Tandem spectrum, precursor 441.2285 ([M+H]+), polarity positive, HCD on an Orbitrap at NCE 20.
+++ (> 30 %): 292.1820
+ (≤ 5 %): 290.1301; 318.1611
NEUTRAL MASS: 440.2224
FRAGMENTS: 292.1820 C16H23FN3O+
FORMULA: C24H29FN4O3
RDBE: 12
SMILES: COc1ccc(NC(=O)N2CCCN(C3CCN(Cc4ccc(F)cc4)C3=O)CC2)cc1
NAME: 4-{1-[(4-FLUOROPHENYL)METHYL]-2-OXOPYRROLIDIN-3-YL}-N-(4-METHOXYPHENYL)-1,4-DIAZEPANE-1-CARBOXAMIDE
